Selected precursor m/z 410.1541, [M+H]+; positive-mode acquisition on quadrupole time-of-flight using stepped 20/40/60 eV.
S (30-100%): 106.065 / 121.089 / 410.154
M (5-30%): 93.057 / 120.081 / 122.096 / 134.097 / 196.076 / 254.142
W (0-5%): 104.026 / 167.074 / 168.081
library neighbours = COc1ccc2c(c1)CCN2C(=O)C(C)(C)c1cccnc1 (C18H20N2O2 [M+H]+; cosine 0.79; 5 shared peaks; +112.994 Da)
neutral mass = 409.1460
formula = C22H23N3O3S
precursor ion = C22H24N3O3S+
smiles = CC(C)(CNC(=O)c1ccc(S(=O)(=O)Nc2ccccc2)cc1)c1ccncc1
